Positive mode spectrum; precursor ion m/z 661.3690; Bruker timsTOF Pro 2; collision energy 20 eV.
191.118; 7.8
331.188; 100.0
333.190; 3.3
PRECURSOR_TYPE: [2M+H]+
Formula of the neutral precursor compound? C16H22N6O2
What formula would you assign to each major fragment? 331.188 C16H23N6O2+, 191.118 C11H15N2O+
Can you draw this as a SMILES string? CC1CN(c2ccc(CNC(=O)NCc3cc[nH]n3)cn2)CCO1
Identified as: 1-{[6-(2-methylmorpholin-4-yl)pyridin-3-yl]methyl}-3-[(1H-pyrazol-3-yl)methyl]urea
